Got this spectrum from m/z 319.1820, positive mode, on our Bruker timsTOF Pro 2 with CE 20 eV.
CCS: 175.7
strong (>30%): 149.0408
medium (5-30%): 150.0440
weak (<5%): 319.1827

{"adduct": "[M+H]+", "candidate_formulas": "C18H23FN2O2 (+1.2 ppm), C15H27ClF4 (+3.1 ppm), C17H28ClFO2 (-4.6 ppm); 24 CHNOPSFCl formulas within 10 ppm", "formula": "C18H23FN2O2", "fragments": "149.0408 C9H6FO+", "rdbe": "8", "groups": "amide; secondary amine; benzene ring; piperidine; furan; aryl fluoride", "name": "1-(3-ethyl-4-{[(5-fluoro-1-benzofuran-2-yl)methyl]amino}piperidin-1-yl)ethan-1-one", "smiles": "CCC1CN(C(C)=O)CCC1NCc1cc2cc(F)ccc2o1"}
